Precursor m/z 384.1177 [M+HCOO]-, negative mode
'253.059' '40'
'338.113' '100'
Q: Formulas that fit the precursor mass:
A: C16H16F3N3O2 (+0.1 ppm), C12H22ClN3O6 (-0.6 ppm), C8H20F3N5O4S (+2.0 ppm), C12H23FN3O3PS (+3.9 ppm), C14H21F3NO3P (-4.8 ppm); 33 CHNOPSFCl formulas within 5 ppm
Q: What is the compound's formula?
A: C16H16F3N3O2
Q: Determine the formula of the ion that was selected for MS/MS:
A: C17H17F3N3O4-
Q: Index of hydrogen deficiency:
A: 9
Q: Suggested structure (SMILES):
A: C(F)(F)(F)c1ccc(Oc2ccc(NC(=O)CC(C)N)cn2)cc1
Q: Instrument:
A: Orbitrap ID-X
Q: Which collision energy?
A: NCE 30%
